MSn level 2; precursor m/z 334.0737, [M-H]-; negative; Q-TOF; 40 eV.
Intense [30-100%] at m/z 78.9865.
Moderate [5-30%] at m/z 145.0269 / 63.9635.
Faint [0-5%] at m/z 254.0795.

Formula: C14H16F3NO3S
Name: N-{[1-(methanesulfonylmethyl)cyclopropyl]methyl}-4-(trifluoromethyl)benzamide
Smiles: CS(=O)(=O)CC1(CNC(=O)c2ccc(C(F)(F)F)cc2)CC1
